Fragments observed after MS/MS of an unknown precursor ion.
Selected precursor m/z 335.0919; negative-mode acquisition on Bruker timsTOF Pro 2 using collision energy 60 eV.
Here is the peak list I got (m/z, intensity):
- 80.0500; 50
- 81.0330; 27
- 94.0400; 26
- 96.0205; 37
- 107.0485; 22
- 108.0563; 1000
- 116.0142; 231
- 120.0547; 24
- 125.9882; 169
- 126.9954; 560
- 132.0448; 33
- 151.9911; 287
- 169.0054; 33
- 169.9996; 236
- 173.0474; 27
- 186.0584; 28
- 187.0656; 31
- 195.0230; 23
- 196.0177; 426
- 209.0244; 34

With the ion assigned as [M-H]-, the free molecule has mass 335.0919 + 1.0073 = 336.0992.
Searched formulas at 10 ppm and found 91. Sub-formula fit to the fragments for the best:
C15H17ClN4O3 +0.8 ppm, 99%
C14H17N4O4P +1.3 ppm, 100%
C11H15F3N6OS +3.5 ppm, 100%
C13H16N6O3S -3.8 ppm, 100%
In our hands C15H17ClN4O3 and C14H17N4O4P covered the product ions equally; we went with C15H17ClN4O3 (+0.8 ppm, RDBE 9).
The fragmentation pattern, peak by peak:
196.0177 C9H7ClNO2-, loss of C6H9N3O
169.9996 C7H5ClNO2-, loss of C8H11N3O
151.9911 C7H3ClNO-, loss of C8H13N3O2
126.9954 C6H4ClO-, loss of C9H12N4O2
116.0142 C7H2NO-, loss of C8H14ClN3O2
108.0563 C5H6N3-, loss of C10H10ClNO3
80.0500 C5H6N-, loss of C10H10ClN3O3
Which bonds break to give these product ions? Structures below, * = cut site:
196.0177 *CNC(=O)c1ccc(Cl)cc1OC
169.9996 *NC(=O)c1ccc(Cl)cc1O*
151.9911 *NC(=O)c1ccc(Cl)cc1*
126.9954 *Oc1cc(Cl)ccc1*
So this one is 4-chloro-2-methoxy-N-{[(2R,5S)-5-(1H-1,2,4-triazol-5-yl)oxolan-2-yl]methyl}benzamide, C15H17ClN4O3, with SMILES COc1cc(Cl)ccc1C(=O)NCC1CCC(c2ncn[nH]2)O1.
